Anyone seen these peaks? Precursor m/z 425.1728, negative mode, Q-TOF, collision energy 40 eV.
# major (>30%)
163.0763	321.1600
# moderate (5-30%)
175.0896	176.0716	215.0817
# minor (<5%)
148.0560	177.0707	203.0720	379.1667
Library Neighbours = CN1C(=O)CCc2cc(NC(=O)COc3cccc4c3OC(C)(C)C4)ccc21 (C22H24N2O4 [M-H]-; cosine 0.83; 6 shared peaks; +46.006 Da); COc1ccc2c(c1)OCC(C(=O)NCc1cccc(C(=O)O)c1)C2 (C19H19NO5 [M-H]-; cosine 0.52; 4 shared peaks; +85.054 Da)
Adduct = [M+HCOO]-
Neutral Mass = 380.1736
Formula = C22H24N2O4
Rdbe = 12
Groups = amide; lactam; benzene ring
Smiles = CC1(C)Cc2cccc(OCC(=O)Nc3ccc4c(c3)CCCC(=O)N4)c2O1
